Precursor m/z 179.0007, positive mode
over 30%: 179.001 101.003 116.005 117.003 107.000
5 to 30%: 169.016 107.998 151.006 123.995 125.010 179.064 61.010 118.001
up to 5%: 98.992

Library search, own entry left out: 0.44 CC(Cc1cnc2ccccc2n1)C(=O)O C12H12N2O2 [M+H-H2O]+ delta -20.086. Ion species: [M+H-H2O]+. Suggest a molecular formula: C8H5ClN2O2. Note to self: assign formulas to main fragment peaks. 151.006 C7H4ClN2+. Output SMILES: O=C(O)c1ncn2cc(Cl)ccc12. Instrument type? Orbitrap ID-X. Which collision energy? NCE 20%.
